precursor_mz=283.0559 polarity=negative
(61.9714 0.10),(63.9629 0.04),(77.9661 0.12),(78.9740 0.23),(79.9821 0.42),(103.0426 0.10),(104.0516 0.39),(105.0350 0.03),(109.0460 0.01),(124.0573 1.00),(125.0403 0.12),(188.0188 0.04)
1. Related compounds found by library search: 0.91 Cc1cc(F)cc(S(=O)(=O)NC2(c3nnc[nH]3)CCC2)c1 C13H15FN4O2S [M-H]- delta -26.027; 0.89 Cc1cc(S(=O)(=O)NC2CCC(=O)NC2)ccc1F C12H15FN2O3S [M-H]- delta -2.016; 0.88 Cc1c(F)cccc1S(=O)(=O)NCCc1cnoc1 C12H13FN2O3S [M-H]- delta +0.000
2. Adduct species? [M-H]-
3. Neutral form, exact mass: 284.0631
4. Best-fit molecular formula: C12H13FN2O3S
5. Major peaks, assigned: 188.0188 C7H7FNO2S-; 79.9821 H2NO2S-; 78.9740 HNO2S-; 77.9661 NO2S-; 63.9629 O2S-; 61.9714 NOS-
6. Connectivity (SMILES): Cc1cc(F)cc(S(=O)(=O)NCCc2cnoc2)c1
7. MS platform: Bruker timsTOF Pro 2
8. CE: 60 eV
9. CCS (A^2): 157.3
